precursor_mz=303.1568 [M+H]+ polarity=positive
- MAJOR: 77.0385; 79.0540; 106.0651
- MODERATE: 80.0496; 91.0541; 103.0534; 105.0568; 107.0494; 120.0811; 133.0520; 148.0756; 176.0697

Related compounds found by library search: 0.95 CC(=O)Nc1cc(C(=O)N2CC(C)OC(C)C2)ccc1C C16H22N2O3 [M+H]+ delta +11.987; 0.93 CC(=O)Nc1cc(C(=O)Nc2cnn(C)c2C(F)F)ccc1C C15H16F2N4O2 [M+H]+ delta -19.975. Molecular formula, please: C14H18N6O2. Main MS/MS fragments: 176.0697 C10H10NO2+, 148.0756 C9H10NO+, 120.0811 C8H10N+, 106.0651 C7H8N+, 105.0568 C7H7N+, 103.0534 C8H7+, 91.0541 C7H7+, 77.0385 C6H5+. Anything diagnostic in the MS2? 77.0385 = phenyl. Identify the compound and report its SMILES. CC(=O)Nc1cc(C(=O)NC(C)c2nnnn2C)ccc1C. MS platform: Bruker timsTOF Pro 2. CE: 60 eV. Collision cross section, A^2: 170.0.
